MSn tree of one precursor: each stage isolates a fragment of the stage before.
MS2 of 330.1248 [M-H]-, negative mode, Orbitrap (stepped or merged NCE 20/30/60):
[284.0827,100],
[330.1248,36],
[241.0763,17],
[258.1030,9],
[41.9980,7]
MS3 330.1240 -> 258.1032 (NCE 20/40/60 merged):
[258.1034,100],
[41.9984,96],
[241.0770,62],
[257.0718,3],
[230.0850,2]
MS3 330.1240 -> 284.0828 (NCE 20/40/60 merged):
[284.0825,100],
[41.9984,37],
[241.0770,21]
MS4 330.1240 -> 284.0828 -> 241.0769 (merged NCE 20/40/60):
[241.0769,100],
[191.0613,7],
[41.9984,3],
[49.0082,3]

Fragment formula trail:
C20H16N3O2- -(C3H4O2)-> C17H12N3-
C20H16N3O2- -(C2H6O)-> C18H10N3O- -(CHNO)-> C17H9N2-
Q: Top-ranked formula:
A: C20H17N3O2
Q: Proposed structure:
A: c1cccc2[nH]c3c(-c4cccc(NC(=O)OCC)c4)nccc3c12
